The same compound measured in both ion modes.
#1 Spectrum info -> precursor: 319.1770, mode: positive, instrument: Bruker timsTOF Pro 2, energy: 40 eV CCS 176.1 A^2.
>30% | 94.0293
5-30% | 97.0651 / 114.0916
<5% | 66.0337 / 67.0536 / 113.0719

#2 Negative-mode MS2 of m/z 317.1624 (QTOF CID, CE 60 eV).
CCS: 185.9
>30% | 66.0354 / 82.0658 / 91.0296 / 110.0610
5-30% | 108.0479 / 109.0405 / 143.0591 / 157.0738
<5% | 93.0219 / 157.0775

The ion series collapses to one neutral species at 318.1697 from 319.1770 as [M+H]+; 318.1697 from 317.1624 as [M-H]-.
FORMULA: C16H22N4O3
FRAGMENTS: from the [M-H]- precursor, 110.0610 C6H8NO-, 109.0405 C5H5N2O-, 91.0296 C5H3N2-, 82.0658 C5H8N-, 66.0354 C4H4N-
SMILES: CC(C)c1noc(C(NC(=O)c2ccc[nH]2)C2CCOCC2)n1
NAME: N-[(oxan-4-yl)[3-(propan-2-yl)-1,2,4-oxadiazol-5-yl]methyl]-1H-pyrrole-2-carboxamide
